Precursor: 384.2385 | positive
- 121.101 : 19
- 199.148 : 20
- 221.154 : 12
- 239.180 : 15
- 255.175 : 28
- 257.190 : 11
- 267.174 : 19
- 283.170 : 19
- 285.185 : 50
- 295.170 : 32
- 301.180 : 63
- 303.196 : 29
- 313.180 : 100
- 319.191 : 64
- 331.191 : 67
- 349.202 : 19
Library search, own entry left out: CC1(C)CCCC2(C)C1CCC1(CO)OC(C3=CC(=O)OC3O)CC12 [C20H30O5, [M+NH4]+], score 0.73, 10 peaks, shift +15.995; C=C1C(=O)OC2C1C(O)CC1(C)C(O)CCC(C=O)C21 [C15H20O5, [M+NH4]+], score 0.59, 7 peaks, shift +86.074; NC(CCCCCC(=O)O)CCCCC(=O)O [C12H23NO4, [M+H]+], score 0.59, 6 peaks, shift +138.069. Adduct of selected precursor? [M+NH4]+. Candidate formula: C20H30O6. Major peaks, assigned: 331.191 C20H27O4+, 319.191 C19H27O4+, 313.180 C20H25O3+. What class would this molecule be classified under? Dihydrofurans / Furanones. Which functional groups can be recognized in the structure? lactone, alcohol, epoxide. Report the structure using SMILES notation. CC1CCC2(C)C(CC(O)C(O)C23CO3)C1(C)CCC1=CC(O)OC1=O. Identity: challenge-230. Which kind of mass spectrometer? Orbitrap ID-X. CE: NCE 20.
